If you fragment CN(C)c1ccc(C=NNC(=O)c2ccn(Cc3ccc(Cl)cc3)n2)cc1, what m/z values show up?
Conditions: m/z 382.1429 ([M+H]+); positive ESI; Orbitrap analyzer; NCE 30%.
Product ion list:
pic 120.0803 / 7 C8H10N+
pic 125.0148 / 21 C7H6Cl+
pic 146.0835 / 3 C9H10N2+
pic 147.0913 / 100 C9H11N2+
pic 219.0319 / 15 C11H8ClN2O+
pic 236.0578 / 2 C11H11ClN3O+
pic 237.0426 / 8
pic 257.1267 / 3 C13H15N5O+
pic 382.1426 / 19 C20H21ClN5O+
